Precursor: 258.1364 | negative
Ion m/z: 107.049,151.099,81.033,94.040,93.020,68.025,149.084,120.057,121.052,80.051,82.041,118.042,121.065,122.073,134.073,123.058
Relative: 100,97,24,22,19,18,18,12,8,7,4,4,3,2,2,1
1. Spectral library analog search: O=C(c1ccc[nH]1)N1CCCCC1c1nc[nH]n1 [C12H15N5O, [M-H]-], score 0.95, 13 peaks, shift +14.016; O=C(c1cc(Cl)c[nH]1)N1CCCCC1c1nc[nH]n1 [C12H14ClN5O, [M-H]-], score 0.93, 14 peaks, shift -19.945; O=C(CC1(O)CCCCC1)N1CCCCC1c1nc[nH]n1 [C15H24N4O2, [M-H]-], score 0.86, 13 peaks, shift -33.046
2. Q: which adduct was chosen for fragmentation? [M-H]-
3. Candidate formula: C13H17N5O
4. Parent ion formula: C13H16N5O-
5. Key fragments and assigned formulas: 151.099 C7H11N4-, 94.040 C4H4N3-, 93.020 C3HN4-
6. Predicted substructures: amide; piperidine
7. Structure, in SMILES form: Cc1cc[nH]c1C(=O)N1CCCCC1c1nc[nH]n1
8. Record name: 1-(3-methyl-1H-pyrrole-2-carbonyl)-2-(1H-1,2,4-triazol-3-yl)piperidine
9. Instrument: Bruker timsTOF Pro 2
10. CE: 60 eV
11. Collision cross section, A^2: 160.2
